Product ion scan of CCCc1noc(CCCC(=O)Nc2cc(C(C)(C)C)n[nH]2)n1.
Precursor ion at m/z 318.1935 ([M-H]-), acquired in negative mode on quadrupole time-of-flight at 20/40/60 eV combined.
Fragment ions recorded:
over 30% | 138.1039 [C7H12N3-] 318.1941 [C16H24N5O2-]
5 to 30% | 180.1144 [C9H14N3O-] 192.1147 [C10H14N3O-]
up to 5% | 125.0727 [C6H9N2O-] 164.0838 [C8H10N3O-]
